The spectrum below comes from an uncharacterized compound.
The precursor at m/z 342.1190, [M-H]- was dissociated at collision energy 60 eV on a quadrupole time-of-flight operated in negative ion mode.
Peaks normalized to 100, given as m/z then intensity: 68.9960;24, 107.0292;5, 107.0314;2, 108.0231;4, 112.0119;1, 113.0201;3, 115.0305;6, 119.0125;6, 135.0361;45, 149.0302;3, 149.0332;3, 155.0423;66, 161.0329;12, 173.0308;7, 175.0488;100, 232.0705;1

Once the [M-H]- adduct is accounted for, M = 342.1190 + 1.0073 = 343.1263 Da.
Within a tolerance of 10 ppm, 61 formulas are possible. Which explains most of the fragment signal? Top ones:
C15H20F2N3O2P +0.5 ppm, 92%
C14H16F3N5O2 +1.9 ppm, 100%
C12H21N7OS2 +4.0 ppm, 91%
C14H19F2N5OS -4.6 ppm, 92%
Discriminating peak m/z 68.9960: C14H16F3N5O2 explains as CF3-; C15H20F2N3O2P has no candidate.
Record: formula C14H16F3N5O2; mass accuracy +1.9 ppm; RDBE 8; chosen by fragment support.
Annotated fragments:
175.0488 C7H6F3N2-, loss of C7H9N3O2
161.0329 C6H4F3N2-, loss of C8H11N3O2
155.0423 C7H5F2N2-, loss of C7H10FN3O2
115.0305 C7H3N2-, loss of C7H12F3N3O2
68.9960 CF3-, loss of C13H15N5O2
Rough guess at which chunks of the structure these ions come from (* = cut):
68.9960 *C(F)(F)F
We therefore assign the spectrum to CN(Cc1c[nH]cn1)C(=O)Cn1nc(C(F)(F)F)c2c1CCOC2, a compound of formula C14H16F3N5O2.
